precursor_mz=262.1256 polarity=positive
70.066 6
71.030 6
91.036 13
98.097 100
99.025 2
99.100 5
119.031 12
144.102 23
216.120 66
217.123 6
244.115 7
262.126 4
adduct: [M+H]+
neutral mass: 261.1176
candidate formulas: C9H18F3NO4 (-1.8 ppm), C12H17F2NO3 (+2.6 ppm), C12H20FNO2S (-6.0 ppm); 10 CHNOPSFCl formulas within 10 ppm
formula: C12H17F2NO3
smiles: CC1CCCN(C(=O)C2CC(F)(F)C2)C1C(=O)O
name: 1-(3,3-difluorocyclobutanecarbonyl)-3-methylpiperidine-2-carboxylic acid
instrument: Bruker timsTOF Pro 2
collision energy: 20/40/60 eV combined
ccs: 153.1
